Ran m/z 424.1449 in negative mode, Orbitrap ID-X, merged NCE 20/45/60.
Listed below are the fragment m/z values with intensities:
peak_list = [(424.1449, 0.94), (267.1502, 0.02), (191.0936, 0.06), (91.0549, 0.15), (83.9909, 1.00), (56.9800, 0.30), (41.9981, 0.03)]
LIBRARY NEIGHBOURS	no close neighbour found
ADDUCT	[M-H]-
CANDIDATE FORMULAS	C21H23N5O3S (0.0 ppm), C19H25F2N5S2 (+0.5 ppm), C13H31Cl2FN5O3P (-0.9 ppm), C14H25F5N3O4P (+4.5 ppm), C12H30Cl2FN7O2S (-4.9 ppm); 81 CHNOPSFCl formulas within 5 ppm
FORMULA	C21H23N5O3S
PRECURSOR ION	C21H22N5O3S-
FRAGMENTS	191.0936 C9H11N4O-, 91.0549 C7H7-, 83.9909 C3H2NS-, 41.9981 CNO-
DIAGNOSTIC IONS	41.9981 = cyanate
SMILES	O=C(c1cncs1)N1CCC(Cc2cn(CCc3ccccc3)nn2)(C(=O)O)CC1
